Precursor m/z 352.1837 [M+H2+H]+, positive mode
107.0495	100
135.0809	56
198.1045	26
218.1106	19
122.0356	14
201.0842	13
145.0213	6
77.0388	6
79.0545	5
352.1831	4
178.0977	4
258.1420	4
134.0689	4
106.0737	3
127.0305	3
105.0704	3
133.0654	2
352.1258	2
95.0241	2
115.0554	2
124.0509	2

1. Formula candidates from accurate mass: C19H25FNO2P (+0.2 ppm), C18H21F2N3O2 (+1.7 ppm), C12H24ClN7O3 (-6.1 ppm); 54 CHNOPSFCl formulas within 10 ppm
2. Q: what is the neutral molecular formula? C18H21F2N3O2
3. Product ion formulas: 218.1106 C9H14F2N3O+; 201.0842 C9H11F2N2O+; 178.0977 C9H12N3O+; 145.0213 C5H3F2N2O+; 135.0809 C9H11O+; 107.0495 C7H7O+; 79.0545 C6H7+; 77.0388 C6H5+
4. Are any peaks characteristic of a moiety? 77.0388 = phenyl
5. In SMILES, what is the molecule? CC(C)Cn1ncc(C(=O)NC2CCOc3ccccc32)c1C(F)F
6. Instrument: Bruker timsTOF Pro 2
7. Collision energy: 20/40/60 eV combined
8. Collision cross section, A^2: 181.8
